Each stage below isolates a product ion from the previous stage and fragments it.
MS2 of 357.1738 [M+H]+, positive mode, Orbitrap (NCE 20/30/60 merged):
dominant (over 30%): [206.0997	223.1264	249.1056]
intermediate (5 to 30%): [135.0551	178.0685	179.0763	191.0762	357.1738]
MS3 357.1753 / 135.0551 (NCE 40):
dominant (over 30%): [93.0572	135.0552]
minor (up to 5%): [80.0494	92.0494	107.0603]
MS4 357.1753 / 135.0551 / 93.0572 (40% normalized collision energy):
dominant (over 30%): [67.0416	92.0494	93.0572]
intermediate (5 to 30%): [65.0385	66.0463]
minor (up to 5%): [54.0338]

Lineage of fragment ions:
C19H25N4OS+, minus C12H18N2S gives C7H7N2O+, minus CNO gives C6H7N+
formula	C19H24N4OS
smiles	O=C(NCc1ccncc1)N1CCC(c2nc3c(s2)CCCC3)CC1
